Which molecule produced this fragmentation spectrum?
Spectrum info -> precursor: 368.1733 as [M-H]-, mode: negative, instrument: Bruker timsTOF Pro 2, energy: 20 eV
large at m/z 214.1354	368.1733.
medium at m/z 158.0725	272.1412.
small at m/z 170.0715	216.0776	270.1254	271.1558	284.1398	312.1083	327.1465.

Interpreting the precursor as [M-H]- gives M = 368.1733 + 1.0073, i.e. 369.1806 Da.
Accurate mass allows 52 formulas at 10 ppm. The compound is C19H23N5O3 (+1.3 ppm, 11 rings plus double bonds).
Candidate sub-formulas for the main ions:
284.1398 C16H18N3O2-, loss of C3H4N2O
272.1412 C15H18N3O2-, loss of C4H4N2O
214.1354 C13H16N3-, loss of C6H6N2O3
158.0725 C9H8N3-, loss of C10H14N2O3
Pretty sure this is Cc1noc(COCC(=O)Nc2cc(-c3ccccc3)nn2C(C)(C)C)n1 - formula checks out as C19H23N5O3.
